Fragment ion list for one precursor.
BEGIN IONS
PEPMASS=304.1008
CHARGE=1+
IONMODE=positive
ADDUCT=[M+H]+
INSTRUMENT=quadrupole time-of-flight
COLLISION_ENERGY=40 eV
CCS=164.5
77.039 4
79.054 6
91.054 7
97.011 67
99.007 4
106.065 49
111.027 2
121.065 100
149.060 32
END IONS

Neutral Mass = 303.0929
Precursor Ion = C16H18NO3S+
Fragments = 149.060 C9H9O2+; 121.065 C8H9O+; 106.065 C7H8N+; 99.007 C4H3O3+; 97.011 C5H5S+; 91.054 C7H7+; 79.054 C6H7+; 77.039 C6H5+
Diagnostic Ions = 91.054 = benzyl/tropylium; 77.039 = phenyl
Formula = C16H17NO3S
Rdbe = 9
Groups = ester, amide, methoxy, benzene ring, thiophene
Smiles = COC(=O)C(NC(=O)CCc1cccs1)c1ccccc1
